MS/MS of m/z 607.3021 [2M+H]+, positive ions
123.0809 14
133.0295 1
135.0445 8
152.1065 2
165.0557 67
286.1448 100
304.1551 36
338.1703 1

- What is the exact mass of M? 303.1471
- Which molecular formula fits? C17H21NO4
- Output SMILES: C12CCCCC1C2C(=O)NCc1ccc(OC)c(C(=O)O)c1
- MS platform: Bruker timsTOF Pro 2
- Which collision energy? 40 eV
- CCS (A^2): 239.5
